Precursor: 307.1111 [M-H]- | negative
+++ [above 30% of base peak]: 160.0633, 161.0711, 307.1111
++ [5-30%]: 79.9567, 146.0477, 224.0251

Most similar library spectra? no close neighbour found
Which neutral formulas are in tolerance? C16H13FN6 (-0.6 ppm), C10H20F4N2O2S (+0.7 ppm), C8H17FN8O2S (+1.5 ppm), C7H19ClF2N6O3 (+2.8 ppm), C15H20N2O3S (-3.5 ppm); 21 CHNOPSFCl formulas within 5 ppm
Empirical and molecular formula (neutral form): C15H20N2O3S
Best-matching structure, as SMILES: c1c(NS(=O)(=O)C2CCCCC2)ccc2c1CC(=O)N2C
MS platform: Orbitrap ID-X
CE: 45% (normalized)
